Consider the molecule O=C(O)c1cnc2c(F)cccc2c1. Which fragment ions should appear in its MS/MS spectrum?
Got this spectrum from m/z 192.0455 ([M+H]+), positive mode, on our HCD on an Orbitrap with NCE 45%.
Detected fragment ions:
(192.0454,68)(C10H7FNO2+) (172.0393,15)(C10H6NO2+) (164.0504,100)(C9H7FNO+) (148.0555,40)(C9H7FN+) (146.0399,37)(C9H5FN+)
(128.0492,50)(C9H6N+)
